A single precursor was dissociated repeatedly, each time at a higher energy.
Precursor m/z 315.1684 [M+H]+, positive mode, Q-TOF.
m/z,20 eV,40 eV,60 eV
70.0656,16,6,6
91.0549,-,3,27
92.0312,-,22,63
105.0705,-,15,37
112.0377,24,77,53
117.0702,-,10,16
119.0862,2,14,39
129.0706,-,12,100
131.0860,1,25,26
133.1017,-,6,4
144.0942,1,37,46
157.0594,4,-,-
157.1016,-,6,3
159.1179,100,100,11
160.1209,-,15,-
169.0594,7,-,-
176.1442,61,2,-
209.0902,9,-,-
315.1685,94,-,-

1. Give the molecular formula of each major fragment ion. 131.0860 C10H11+; 117.0702 C9H9+; 112.0377 C3H5F3N+; 92.0312 C3H4F2N+; 70.0656 C4H8N+
2. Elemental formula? C16H21F3N2O
3. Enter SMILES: C(NCC(=O)N1CCCC1c1cc(C)ccc1C)C(F)(F)F
